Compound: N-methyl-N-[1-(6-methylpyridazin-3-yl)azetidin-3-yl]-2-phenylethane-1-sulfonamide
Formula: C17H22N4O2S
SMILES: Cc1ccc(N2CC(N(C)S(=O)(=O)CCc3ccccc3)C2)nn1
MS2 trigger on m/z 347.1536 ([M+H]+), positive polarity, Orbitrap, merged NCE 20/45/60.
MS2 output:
{picco 347.153: 100; picco 178.121: 2; picco 148.087: 9; picco 135.079: 8; picco 134.071: 16; picco 122.071: 60; picco 105.070: 28; picco 103.054: 3; picco 95.060: 4; picco 93.045: 2; picco 79.054: 4; picco 57.057: 6}
